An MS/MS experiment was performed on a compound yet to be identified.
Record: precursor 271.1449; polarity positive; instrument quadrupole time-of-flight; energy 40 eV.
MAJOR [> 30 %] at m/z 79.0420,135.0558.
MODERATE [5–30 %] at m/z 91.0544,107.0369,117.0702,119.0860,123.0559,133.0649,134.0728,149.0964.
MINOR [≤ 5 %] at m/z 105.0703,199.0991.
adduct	[M+H]+
formula	C16H18N2O2
smiles	COc1ccc(C)cc1CCNC(=O)c1ccncc1
